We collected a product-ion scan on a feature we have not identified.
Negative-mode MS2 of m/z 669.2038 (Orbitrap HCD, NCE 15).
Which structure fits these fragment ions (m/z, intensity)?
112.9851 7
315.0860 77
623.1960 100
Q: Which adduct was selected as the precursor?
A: [M+HCOO]-
Q: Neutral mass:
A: 624.2054
Q: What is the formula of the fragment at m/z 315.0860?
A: C17H15O6-
Q: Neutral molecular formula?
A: C29H36O15
Q: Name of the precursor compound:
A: Hesperidin methylchalcone
Q: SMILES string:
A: COc1ccc(C=CC(=O)c2c(O)cc(OC3OC(COC4OC(C)C(O)C(O)C4O)C(O)C(O)C3O)cc2OC)cc1O
